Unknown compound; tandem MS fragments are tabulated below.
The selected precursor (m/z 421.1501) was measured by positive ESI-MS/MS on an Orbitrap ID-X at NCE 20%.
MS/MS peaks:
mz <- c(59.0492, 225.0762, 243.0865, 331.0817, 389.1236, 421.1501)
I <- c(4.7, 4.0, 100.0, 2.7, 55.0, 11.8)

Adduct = [M+H]+
Formula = C21H24O9
Groups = ester, ketone, methoxy, benzene ring
Smiles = COC(=O)c1cc(OC)cc(OC)c1C(=O)c1coc(CC(C)OC)c(OC)c1=O
